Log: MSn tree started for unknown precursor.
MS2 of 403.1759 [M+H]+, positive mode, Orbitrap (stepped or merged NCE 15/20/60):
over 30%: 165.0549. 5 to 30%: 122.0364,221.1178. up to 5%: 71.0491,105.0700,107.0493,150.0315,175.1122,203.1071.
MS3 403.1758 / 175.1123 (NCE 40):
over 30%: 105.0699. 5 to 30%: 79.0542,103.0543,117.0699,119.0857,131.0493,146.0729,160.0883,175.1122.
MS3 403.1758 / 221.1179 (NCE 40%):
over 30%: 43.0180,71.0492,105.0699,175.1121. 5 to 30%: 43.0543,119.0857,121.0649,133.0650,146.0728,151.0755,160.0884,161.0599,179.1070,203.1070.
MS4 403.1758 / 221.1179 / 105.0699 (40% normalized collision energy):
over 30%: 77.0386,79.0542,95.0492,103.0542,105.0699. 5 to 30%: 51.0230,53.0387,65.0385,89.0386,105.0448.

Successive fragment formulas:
C22H27O7+, minus C10H12O6 gives C12H15O+
C22H27O7+, minus C9H10O4 gives C13H17O3+, minus C5H8O3 gives C8H9+
FORMULA: C22H26O7
CLASS: Organoheterocyclic compounds > Azaphilones
SMILES: CCCC1=CC2=C(CO1)C(=O)C(C)(O)C(OC(=O)c1c(C)cc(OC)cc1O)C2
